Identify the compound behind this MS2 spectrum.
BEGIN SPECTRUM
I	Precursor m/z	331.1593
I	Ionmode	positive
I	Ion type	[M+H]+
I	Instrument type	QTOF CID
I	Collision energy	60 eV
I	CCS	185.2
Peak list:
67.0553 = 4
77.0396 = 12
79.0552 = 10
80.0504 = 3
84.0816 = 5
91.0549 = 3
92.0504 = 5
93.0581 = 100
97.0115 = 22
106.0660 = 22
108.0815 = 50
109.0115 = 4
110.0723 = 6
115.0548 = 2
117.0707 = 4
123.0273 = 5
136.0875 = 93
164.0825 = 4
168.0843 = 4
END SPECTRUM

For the [M+H]+ case the neutral comes to 331.1593 - 1.0073 = 330.1520 Da.
Of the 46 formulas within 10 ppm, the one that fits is C17H22N4OS (+1.8 ppm, RDBE 9).
Assign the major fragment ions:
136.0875 C7H10N3+, loss of C10H13NOS
123.0273 C7H7S+, loss of C10H16N4O
110.0723 C5H8N3+, loss of C12H15NOS
108.0815 C7H10N+, loss of C10H13N3OS
106.0660 C7H8N+, loss of C10H15N3OS
97.0115 C5H5S+, loss of C12H18N4O
93.0581 C6H7N+, loss of C11H16N3OS
All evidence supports C17H22N4OS with the connectivity Cn1nnc2c1CC(C(=O)N1CCC(c3ccsc3)CC1)CC2.
